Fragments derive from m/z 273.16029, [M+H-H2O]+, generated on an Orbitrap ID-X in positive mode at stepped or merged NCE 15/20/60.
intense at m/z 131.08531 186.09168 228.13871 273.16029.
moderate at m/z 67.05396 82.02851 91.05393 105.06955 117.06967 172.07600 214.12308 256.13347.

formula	C16H22N2O3
class	Fatty amides
groups	amide; alcohol
smiles	CC(=CC=CC=CCc1cnco1)C(O)C(C)(C)C(N)=O
name	Phthoxazolin
